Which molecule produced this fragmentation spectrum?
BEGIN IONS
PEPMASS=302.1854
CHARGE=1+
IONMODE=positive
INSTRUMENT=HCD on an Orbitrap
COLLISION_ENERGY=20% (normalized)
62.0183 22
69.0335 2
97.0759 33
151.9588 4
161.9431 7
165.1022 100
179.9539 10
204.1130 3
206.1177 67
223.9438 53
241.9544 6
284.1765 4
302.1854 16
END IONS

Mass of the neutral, [M+H]+ basis: 302.1854 - 1.0073 = 301.1781 Da
formula_candidates=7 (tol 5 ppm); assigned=C17H23N3O2; error=-3.0 ppm; rdbe=8
Can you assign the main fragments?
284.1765 C17H22N3O+, loss of water (H2O)
206.1177 C12H16NO2+, loss of C5H8N2
165.1022 C9H13N2O+, loss of C8H11NO
97.0759 C5H9N2+, loss of C12H15NO2
Candidate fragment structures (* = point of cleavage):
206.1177 *C(C)CC(=O)Nc1ccc(OCC)cc1
165.1022 *C(=O)CC(C)n1nc(C)cc1C
97.0759 *n1nc(C)cc1C
The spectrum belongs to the C17H23N3O2 compound O=C(CC(C)n1nc(C)cc1C)Nc1ccc(OCC)cc1.
